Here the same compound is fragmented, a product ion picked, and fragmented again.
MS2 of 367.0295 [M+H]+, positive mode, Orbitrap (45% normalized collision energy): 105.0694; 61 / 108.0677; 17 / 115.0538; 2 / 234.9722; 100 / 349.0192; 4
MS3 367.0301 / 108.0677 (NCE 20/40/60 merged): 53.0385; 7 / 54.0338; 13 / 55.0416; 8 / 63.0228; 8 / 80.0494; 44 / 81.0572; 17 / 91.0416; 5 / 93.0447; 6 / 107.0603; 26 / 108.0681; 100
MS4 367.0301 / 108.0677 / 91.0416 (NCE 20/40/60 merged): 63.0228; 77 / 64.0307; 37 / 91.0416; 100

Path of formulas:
C15H16IN2O+, minus C9H8IO gives C6H8N2+, minus H3N gives C6H5N+
FORMULA	C15H15IN2O
SMILES	Cc1ccccc1CC(=O)Nc1ccc(I)c(C)n1
NAME	N-(5-iodo-6-methylpyridin-2-yl)-2-(2-methylphenyl)acetamide
